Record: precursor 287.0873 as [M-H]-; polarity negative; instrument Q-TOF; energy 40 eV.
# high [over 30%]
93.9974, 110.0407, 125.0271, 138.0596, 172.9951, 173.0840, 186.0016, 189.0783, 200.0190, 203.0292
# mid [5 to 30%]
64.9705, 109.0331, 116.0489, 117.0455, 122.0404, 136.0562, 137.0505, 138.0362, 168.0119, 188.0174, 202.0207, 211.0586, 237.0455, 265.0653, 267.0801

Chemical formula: C12H17FN2O3S. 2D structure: c1cc(NC2CCCC2O)c(F)cc1S(=O)(=O)NC.
